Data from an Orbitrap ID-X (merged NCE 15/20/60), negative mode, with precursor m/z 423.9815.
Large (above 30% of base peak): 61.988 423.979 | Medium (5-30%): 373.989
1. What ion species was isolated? [M-H]-
2. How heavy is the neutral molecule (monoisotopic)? 424.9891
3. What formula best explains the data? C18H13Cl2NO5S
4. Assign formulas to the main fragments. 373.989 C17H9ClNO5S-
5. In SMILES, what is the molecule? Cn1c(=O)c(C(=O)c2ccc(S(C)(=O)=O)c(Cl)c2Cl)c(O)c2ccccc21
